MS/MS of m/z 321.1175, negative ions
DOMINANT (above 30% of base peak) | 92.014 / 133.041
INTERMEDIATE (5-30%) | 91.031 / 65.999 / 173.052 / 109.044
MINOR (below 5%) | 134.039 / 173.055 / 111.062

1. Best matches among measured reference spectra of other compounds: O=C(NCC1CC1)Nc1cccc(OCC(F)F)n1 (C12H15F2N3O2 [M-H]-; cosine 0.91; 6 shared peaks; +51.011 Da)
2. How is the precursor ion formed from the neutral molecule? [M-H]-
3. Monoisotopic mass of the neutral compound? 322.1241
4. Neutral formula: C15H16F2N4O2
5. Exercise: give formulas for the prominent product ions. 133.041 C7H5N2O-, 92.014 C5H2NO-
6. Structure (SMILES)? CC(NC(=O)Nc1cccc(OCC(F)F)n1)c1cccnc1
7. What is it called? 3-[6-(2,2-difluoroethoxy)pyridin-2-yl]-1-[1-(pyridin-3-yl)ethyl]urea
8. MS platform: Bruker timsTOF Pro 2
9. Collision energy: 40 eV
10. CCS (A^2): 178.2
